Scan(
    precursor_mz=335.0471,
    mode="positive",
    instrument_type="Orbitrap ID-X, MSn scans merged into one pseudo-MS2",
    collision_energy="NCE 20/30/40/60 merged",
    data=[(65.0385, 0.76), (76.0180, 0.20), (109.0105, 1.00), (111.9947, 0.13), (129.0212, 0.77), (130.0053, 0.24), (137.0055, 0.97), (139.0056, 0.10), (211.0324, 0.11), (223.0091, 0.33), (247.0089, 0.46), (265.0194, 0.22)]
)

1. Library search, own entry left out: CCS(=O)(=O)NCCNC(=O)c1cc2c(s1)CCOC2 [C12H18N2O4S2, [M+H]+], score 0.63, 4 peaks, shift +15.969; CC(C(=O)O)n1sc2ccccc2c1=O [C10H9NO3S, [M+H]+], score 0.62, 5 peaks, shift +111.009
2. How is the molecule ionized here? [M+H]+
3. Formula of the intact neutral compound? C13H11ClN6OS
4. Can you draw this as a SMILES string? O=C(CC(c1ccsc1)n1cnnn1)Nc1ccc(Cl)cn1
